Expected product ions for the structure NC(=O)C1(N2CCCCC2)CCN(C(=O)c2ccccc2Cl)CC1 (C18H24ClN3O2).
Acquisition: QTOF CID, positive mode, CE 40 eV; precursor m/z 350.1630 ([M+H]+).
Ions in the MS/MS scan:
305.1413 = 16 C17H22ClN2O+ | 220.0528 = 24 C12H11ClNO+ | 168.0213 = 3 C8H7ClNO+ | 150.1282 = 78 C10H16N+ | 138.9949 = 100 C7H4ClO+ | 138.1278 = 5 C9H16N+ | 110.9999 = 5 C6H4Cl+ | 109.0764 = 34 C6H9N2+ | 98.0607 = 2 C5H8NO+ | 86.0966 = 7 C5H12N+
Ion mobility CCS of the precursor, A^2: 180.3
